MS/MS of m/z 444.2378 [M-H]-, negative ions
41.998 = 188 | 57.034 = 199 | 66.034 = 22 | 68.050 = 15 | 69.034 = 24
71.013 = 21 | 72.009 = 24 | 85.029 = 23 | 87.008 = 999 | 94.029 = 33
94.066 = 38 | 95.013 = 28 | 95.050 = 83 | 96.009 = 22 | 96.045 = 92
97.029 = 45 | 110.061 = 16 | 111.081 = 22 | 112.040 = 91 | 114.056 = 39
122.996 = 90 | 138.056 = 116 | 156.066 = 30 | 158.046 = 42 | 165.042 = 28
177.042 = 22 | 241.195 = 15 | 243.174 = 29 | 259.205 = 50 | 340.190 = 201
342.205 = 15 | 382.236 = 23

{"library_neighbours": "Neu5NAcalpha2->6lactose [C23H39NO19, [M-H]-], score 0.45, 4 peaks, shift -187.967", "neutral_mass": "445.2464", "formula": "C25H35NO6", "fragments": "340.190 C21H26NO3-, 138.056 C7H8NO2-, 122.996 C5HNO3-, 112.040 C5H6NO2-, 96.045 C5H6NO-, 87.008 C3H3O3-, 57.034 C3H5O-, 41.998 CNO-", "smiles": "CC=C(C)C1C=CC2CC(C)CC(C)C2C1C(O)=C1C(=O)NC(CC(C)(O)C(=O)O)C1=O", "instrument": "Orbitrap ID-X", "collision_energy": "NCE 60"}
